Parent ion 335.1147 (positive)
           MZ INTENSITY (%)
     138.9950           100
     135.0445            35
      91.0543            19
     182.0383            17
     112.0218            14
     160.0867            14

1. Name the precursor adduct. [M+Na]+
2. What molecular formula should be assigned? C13H20N4O3S
3. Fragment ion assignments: 135.0445 C8H7O2+; 112.0218 C5H6NS+
4. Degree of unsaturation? 6
5. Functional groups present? amide, tertiary amine, thioether, morpholine
6. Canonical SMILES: Cc1nnc(CN2CCOC(C(=O)N3CCSCC3)C2)o1
7. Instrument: Orbitrap ID-X
8. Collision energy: 60% (normalized)
